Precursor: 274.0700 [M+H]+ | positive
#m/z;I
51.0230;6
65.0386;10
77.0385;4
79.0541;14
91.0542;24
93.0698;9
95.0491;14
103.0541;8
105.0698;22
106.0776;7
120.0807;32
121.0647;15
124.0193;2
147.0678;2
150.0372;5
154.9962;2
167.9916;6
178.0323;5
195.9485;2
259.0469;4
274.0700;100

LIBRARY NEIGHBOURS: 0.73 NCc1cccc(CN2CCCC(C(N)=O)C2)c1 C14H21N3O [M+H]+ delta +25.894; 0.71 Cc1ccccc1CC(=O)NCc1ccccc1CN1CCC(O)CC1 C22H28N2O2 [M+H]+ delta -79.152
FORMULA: C15H12FNOS
NEUTRAL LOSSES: CH3 (a methyl radical) to 259.0469
DIAGNOSTIC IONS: 77.0385 = phenyl
RDBE: 10
CLASS: Organoheterocyclic compounds > Benzothiazoles
SMILES: Cc1ccc(C)c(-n2sc3cc(F)ccc3c2=O)c1
INSTRUMENT: Orbitrap ID-X, MSn scans merged into one pseudo-MS2
COLLISION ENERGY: NCE 20/40/45/60 merged
